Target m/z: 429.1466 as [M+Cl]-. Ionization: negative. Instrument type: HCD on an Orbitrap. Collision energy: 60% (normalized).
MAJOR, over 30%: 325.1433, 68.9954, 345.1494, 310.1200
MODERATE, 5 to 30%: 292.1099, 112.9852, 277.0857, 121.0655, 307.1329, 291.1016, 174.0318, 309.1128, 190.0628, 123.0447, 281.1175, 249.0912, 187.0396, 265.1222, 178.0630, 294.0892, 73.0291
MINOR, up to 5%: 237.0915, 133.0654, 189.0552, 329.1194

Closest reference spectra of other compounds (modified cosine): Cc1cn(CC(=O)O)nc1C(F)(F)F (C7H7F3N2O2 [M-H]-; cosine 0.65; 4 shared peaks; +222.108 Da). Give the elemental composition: C21H27FO6. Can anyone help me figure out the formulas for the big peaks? 310.1200 C19H18O4-, 292.1099 C19H16O3-, 121.0655 C8H9O-. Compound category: Hydroxysteroids. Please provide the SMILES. C1(=O)C=CC2(C)C(=C1)CCC1C3CC(O)C(O)(C(=O)CO)C3(C)CC(O)C12F. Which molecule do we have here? triamcinolone.
